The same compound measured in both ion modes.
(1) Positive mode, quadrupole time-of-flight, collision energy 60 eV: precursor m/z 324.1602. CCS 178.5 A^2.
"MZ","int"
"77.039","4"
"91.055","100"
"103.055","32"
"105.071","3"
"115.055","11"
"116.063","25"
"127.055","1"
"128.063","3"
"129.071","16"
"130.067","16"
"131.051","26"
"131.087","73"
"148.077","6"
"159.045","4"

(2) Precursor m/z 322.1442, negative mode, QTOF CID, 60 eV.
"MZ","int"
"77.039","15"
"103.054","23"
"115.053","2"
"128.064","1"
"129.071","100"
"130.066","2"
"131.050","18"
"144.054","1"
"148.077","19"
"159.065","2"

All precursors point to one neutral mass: 323.1529 from 324.1602 as [M+H]+; 323.1515 from 322.1442 as [M-H]-.
- Candidate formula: C20H21NO3
- Note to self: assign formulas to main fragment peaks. from the [M-H]- precursor, 148.077 C9H10NO-, 131.050 C9H7O-, 129.071 C10H9-, 103.054 C8H7-, 77.039 C6H5-
- Name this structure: 2-{2-[(2-methyl-2,3-dihydro-1H-inden-1-yl)carbamoyl]ethyl}benzoic acid
- Structure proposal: CC1Cc2ccccc2C1NC(=O)CCc1ccccc1C(=O)O
